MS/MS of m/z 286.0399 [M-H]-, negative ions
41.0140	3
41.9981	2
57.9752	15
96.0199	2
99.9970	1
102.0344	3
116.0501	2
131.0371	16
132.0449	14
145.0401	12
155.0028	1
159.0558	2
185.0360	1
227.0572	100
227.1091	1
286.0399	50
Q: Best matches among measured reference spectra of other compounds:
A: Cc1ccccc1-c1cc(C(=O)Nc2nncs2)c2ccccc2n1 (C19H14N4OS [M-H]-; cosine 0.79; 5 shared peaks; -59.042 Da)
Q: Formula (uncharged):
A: C12H9N5O2S
Q: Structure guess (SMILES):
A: O=C(Cn1ncc2ccccc2c1=O)Nc1nncs1
Q: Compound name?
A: 2-(1-oxophthalazin-2(1H)-yl)-N-(1,3,4-thiadiazol-2-yl)acetamide
Q: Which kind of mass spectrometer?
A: Orbitrap ID-X
Q: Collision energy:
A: stepped or merged NCE 20/30/60
